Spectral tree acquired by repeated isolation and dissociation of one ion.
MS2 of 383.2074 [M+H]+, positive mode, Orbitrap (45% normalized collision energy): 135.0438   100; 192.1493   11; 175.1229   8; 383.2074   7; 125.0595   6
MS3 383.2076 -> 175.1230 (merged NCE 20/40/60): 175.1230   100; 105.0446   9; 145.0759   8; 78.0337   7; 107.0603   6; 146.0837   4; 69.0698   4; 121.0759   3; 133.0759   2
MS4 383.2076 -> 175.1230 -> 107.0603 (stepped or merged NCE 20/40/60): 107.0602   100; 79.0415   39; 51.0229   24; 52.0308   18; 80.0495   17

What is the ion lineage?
C21H27N4O3+ -(C10H12N2O3)-> C11H15N2+ -(C5H8)-> C6H7N2+
Formula: C21H26N4O3
Smiles: c1c(OC)cccc1C(=O)NCC(=O)NCC1CCN(c2ccncc2)CC1
